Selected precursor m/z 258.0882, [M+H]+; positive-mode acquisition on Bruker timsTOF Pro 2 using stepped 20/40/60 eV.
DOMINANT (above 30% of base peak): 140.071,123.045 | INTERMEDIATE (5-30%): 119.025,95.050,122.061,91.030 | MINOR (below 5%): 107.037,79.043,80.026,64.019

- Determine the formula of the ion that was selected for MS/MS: C13H12N3O3+
- Determine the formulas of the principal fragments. 140.071 C7H10NO2+, 123.045 C7H7O2+, 122.061 C7H8NO+, 119.025 C6H3N2O+, 95.050 C6H7O+
- Deduce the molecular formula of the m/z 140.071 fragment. C7H10NO2+
- Which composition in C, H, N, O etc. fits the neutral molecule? C13H11N3O3
- Groups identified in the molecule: amide, phenol, methoxy, nitrile, benzene ring
- Structure, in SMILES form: COc1ccc(O)c(NC(=O)c2cc(C#N)c[nH]2)c1
